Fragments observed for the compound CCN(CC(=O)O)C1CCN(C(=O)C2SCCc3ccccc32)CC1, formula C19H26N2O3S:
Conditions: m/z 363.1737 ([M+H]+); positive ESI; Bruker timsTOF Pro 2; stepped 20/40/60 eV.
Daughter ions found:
mz[84.081] = 33
mz[91.055] = 2
mz[115.055] = 33
mz[134.019] = 2
mz[149.043] = 100
mz[151.040] = 7
mz[260.111] = 25
mz[363.175] = 42
CCS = 187.4
